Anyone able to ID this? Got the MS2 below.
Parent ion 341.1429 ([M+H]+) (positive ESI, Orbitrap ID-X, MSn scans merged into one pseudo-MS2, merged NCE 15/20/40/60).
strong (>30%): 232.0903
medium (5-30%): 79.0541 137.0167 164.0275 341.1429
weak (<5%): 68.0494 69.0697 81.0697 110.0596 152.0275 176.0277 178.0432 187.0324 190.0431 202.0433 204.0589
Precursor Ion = C18H21N4OS+
Formula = C18H20N4OS
Smiles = Cc1cnccc1OCC1CCN(c2nc3cnccc3s2)CC1
